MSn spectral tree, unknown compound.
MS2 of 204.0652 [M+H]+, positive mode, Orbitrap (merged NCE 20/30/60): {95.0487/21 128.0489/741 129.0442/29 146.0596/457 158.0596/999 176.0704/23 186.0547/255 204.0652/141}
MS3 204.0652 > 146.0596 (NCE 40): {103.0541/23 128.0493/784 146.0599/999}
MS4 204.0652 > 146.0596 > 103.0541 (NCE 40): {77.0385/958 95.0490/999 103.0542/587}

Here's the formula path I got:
C11H10NO3+ -(C2H2O2)-> C9H8NO+ -(CHNO)-> C8H7+
Suggest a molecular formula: C11H9NO3. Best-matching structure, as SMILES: O=C(O)Cn1ccc2ccccc2c1=O. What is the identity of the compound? 2-(1-OXOISOQUINOLIN-2(1H)-YL)ACETIC ACID.
